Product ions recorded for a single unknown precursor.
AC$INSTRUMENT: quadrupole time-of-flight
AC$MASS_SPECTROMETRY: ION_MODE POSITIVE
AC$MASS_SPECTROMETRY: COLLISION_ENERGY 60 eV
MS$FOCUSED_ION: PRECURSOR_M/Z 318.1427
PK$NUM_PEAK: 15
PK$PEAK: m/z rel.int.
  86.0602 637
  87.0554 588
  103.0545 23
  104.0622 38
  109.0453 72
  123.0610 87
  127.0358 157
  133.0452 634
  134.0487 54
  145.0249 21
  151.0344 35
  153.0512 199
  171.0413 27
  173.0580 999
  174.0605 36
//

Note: [M+H]+ assumed; M = 318.1427 - 1.0073 = 317.1354 Da.
Q: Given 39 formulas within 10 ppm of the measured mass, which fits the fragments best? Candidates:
C14H18F3N3O2 +1.0 ppm, 100%
C12H15N9O2 +1.7 ppm, 98%
C9H16FN9O3 -1.9 ppm, 99%
C17H17F2N3O +4.6 ppm, 99%
C10H14F3N9 +9.5 ppm, 97%
Given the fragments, C14H18F3N3O2 is the most plausible formula (+1.0 ppm; RDBE 6).
Subformula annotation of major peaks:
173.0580 C9H8F3+, loss of C5H11N3O2
153.0512 C9H7F2+, loss of C5H12FN3O2
133.0452 C9H6F+, loss of C5H13F2N3O2
87.0554 C3H7N2O+, loss of C11H12F3NO
86.0602 C4H8NO+, loss of C10H11F3N2O
Assigned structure CC(=O)NCCNC(=O)NCc1ccc(C(F)(F)F)cc1C; molecular formula C14H18F3N3O2.
